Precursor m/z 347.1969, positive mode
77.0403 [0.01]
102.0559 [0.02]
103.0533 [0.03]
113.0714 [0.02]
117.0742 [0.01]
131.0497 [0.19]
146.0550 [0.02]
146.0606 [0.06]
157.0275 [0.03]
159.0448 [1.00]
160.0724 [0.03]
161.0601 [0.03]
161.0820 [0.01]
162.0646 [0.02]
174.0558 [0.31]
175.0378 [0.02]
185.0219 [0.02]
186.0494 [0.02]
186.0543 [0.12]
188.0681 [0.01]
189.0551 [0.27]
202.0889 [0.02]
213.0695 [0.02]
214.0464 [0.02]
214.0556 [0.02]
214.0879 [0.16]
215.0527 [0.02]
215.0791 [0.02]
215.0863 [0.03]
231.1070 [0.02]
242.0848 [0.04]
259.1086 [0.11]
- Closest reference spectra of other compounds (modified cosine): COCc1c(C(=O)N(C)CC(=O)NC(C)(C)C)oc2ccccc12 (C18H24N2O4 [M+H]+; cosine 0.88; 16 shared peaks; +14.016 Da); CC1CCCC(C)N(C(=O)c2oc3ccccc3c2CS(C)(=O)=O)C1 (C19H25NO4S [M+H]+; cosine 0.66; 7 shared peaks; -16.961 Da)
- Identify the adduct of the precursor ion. [M+H]+
- Formula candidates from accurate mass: C11H28ClFN6O3 (+0.2 ppm), C19H26N2O4 (+1.1 ppm), C14H29F3N2O2S (-1.6 ppm), C9H24F2N8O4 (+2.2 ppm), C13H28F2N2O6 (-5.5 ppm); 38 CHNOPSFCl formulas within 10 ppm
- Best-fit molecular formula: C19H26N2O4
- Give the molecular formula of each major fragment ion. 189.0551 C11H9O3+, 174.0558 C10H8NO2+, 159.0448 C10H7O2+
- Present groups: amide; methoxy; benzene ring; furan
- What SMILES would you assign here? CCN(CC(=O)NC(C)(C)C)C(=O)c1oc2ccccc2c1COC
- Instrument: Bruker timsTOF Pro 2
- CE: 40 eV
- Collision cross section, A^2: 182.1
